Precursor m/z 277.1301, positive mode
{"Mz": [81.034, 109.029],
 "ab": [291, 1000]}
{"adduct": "[M+H]+", "neutral_mass": "276.1222", "candidate_formulas": "C13H16N4O3 (+2.1 ppm), C13H24O2S2 (+3.8 ppm), C8H16F4N4O2 (+6.8 ppm), C13H16F4N2 (-7.7 ppm); 16 CHNOPSFCl formulas within 10 ppm", "formula": "C13H16N4O3", "fragments": "109.029 C6H5O2+; 81.034 C5H5O+", "smiles": "Cc1cc(C(=O)N2CCOC(Cn3ccnn3)C2)co1", "name": "4-(5-methylfuran-3-carbonyl)-2-[(1H-1,2,3-triazol-1-yl)methyl]morpholine", "instrument": "Bruker timsTOF Pro 2", "collision_energy": "60 eV", "ccs": "159.7"}
